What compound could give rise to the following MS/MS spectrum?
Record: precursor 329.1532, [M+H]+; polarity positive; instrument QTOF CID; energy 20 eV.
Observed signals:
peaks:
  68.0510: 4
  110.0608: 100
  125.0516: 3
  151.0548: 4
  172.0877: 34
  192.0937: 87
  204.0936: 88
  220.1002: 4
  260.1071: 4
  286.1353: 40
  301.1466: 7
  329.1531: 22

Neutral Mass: 328.1448
Fragments: 220.1002 C10H11FN5+; 110.0608 C6H8NO+; 68.0510 C4H6N+
Formula: C16H17FN6O
Smiles: Cc1noc(C)c1CNc1ccc(F)c(-n2nnnc2C2CC2)c1
